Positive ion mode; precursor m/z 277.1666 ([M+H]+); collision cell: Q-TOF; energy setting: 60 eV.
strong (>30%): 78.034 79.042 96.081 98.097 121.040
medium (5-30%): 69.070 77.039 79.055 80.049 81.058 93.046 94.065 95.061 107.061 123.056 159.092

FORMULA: C14H20N4O2
SMILES: CC(=O)N1CCC(CNc2ccncc2C(N)=O)CC1
NAME: 4-{[(1-acetylpiperidin-4-yl)methyl]amino}pyridine-3-carboxamide
